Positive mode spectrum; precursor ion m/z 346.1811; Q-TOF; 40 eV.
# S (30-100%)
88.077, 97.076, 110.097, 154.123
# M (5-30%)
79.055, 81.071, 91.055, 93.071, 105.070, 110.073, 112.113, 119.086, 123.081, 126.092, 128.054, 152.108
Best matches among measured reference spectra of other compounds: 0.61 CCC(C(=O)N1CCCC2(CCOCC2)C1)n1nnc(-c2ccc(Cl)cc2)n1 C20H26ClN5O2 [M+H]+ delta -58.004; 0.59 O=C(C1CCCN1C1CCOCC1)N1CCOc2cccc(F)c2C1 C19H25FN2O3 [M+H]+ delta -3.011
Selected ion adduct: [M+H]+
Top-ranked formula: C15H27N3O4S
Annotate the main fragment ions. 154.123 C9H16NO+, 110.097 C7H12N+, 97.076 C5H9N2+, 91.055 C7H7+, 88.077 C4H10NO+
DBE: 4
Identify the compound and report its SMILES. COCCN(CCC#N)S(=O)(=O)N1CCCC2(CCOCC2)C1
Any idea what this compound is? 3-[(2-methoxyethyl)({9-oxa-2-azaspiro[5.5]undecane-2-sulfonyl})amino]propanenitrile
